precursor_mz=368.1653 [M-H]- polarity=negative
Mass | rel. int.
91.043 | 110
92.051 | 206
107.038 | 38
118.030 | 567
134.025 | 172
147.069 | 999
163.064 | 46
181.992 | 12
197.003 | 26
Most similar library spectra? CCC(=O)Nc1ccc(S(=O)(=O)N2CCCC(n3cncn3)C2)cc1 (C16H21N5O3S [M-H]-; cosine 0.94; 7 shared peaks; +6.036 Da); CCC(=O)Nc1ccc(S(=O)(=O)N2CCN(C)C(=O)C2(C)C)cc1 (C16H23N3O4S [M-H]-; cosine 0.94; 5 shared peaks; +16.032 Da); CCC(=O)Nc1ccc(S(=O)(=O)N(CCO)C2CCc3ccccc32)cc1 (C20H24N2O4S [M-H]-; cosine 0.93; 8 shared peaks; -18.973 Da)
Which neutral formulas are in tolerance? C17H27N3O4S (+0.9 ppm), C15H29F2N3OS2 (+1.5 ppm), C15H24FN7OS (-5.8 ppm), C17H24FN3O5 (+7.0 ppm), C14H29Cl2N5O2 (+7.4 ppm); 60 CHNOPSFCl formulas within 10 ppm
Candidate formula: C17H27N3O4S
Fragment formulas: 147.069 C9H9NO-, 118.030 C7H4NO-, 92.051 C6H6N-
For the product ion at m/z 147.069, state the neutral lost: C8H17N2O3S
Which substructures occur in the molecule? amide; tertiary amine; sulfonamide; benzene ring; morpholine
Tentative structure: CCC(=O)Nc1ccc(S(=O)(=O)NCCN2CC(C)OC(C)C2)cc1
Instrument: Bruker timsTOF Pro 2
Energy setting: 60 eV
Collision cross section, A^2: 186.4
